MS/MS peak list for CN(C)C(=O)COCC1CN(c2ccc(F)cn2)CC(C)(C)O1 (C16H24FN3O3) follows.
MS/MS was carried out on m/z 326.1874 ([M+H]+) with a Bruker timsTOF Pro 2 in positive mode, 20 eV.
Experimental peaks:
+++ (> 30 %) at m/z 254.130, 326.188.
++ (5–30 %) at m/z 151.067, 223.125, 308.177.
+ (≤ 5 %) at m/z 86.061, 125.051, 142.087, 209.072, 281.130.
Ion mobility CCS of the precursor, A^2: 172.4
